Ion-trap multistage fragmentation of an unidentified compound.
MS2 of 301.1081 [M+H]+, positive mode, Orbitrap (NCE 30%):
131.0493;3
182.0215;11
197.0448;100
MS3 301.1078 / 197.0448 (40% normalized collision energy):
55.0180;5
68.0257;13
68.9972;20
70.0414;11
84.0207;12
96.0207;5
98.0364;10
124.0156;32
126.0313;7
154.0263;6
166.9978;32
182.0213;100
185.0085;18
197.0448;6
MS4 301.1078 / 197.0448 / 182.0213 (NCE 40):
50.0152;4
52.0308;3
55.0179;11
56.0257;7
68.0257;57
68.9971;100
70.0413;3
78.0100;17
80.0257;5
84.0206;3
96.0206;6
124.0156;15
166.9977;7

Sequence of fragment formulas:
C17H17O5+, minus C8H8 gives C9H9O5+, minus CH3 gives C8H6O5+
Question: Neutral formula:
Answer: C17H16O5
Question: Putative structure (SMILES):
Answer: COc1cc(O)c(O)c(OC)c1C(=O)C=Cc1ccccc1
Question: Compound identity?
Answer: (E)-1-(3,4-dihydroxy-2,6-dimethoxyphenyl)-3-phenylprop-2-en-1-one
